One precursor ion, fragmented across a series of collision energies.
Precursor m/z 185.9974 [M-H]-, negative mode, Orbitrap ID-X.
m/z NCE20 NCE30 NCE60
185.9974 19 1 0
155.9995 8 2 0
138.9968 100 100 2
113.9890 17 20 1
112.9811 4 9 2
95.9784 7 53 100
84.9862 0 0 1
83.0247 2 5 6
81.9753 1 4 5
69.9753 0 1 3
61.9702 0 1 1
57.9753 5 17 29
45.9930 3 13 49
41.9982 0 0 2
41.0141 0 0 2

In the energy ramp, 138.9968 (C5H3N2OS-) starts as the base peak and 95.9784 (C3N2S-) ends as it.
1. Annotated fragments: 138.9968 C5H3N2OS-, 113.9890 C3H2N2OS-, 95.9784 C3N2S-, 45.9930 NO2-
2. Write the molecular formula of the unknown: C5H5N3O3S
3. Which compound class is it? Organic nitrogen compounds > Organonitrogen compounds > N-arylamides
4. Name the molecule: Nithiamide
5. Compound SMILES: CC(=O)Nc1ncc([N+](=O)[O-])s1
